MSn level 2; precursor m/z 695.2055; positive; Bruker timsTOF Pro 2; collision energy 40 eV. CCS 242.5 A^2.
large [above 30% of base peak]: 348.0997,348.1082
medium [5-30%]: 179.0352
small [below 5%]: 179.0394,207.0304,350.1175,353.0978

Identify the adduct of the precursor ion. [2M+H]+. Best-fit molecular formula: C15H16F3NO5. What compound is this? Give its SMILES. CC1CN(C(=O)c2cccc(OCC(=O)O)c2)CC(C(F)(F)F)O1. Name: 2-{3-[2-methyl-6-(trifluoromethyl)morpholine-4-carbonyl]phenoxy}acetic acid.
